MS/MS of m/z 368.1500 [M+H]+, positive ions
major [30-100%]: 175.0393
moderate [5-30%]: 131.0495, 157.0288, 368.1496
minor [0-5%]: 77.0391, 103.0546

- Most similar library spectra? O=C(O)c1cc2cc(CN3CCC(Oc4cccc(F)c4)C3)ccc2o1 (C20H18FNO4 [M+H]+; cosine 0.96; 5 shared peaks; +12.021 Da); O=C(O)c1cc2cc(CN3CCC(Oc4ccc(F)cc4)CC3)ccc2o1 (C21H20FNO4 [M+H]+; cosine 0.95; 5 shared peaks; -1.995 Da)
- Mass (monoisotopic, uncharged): 367.1420
- Molecular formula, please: C21H21NO5
- Fragmentation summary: 175.0393 C10H7O3+; 157.0288 C10H5O2+; 131.0495 C9H7O+; 77.0391 C6H5+
- Connectivity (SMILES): COc1cccc(C2CN(Cc3ccc4oc(C(=O)O)cc4c3)CCO2)c1
- Instrument: Bruker timsTOF Pro 2
- CE: 20/40/60 eV combined
- Collision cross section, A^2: 197.8
